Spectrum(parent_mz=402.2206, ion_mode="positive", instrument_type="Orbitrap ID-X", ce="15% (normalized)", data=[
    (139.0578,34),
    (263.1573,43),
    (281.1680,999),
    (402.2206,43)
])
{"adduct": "[M+H]+", "neutral_mass": "401.2137", "candidate_formulas": "C20H33FNO4P (+0.5 ppm), C19H35ClF3NS (+0.6 ppm), C22H31N3O2S (-0.9 ppm), C16H30F3N3O5 (-1.1 ppm); 36 CHNOPSFCl formulas within 5 ppm", "formula": "C22H31N3O2S", "class": "N-acylpiperidines", "name": "2-[1-(3,5-DIMETHYL-1H-PYRROLE-2-CARBONYL)PIPERIDIN-4-YL]-N-[2-METHYL-1-(THIOPHEN-2-YL)PROPYL]ACETAMIDE", "smiles": "Cc1cc(C)c(C(=O)N2CCC(CC(=O)NC(c3cccs3)C(C)C)CC2)[nH]1"}
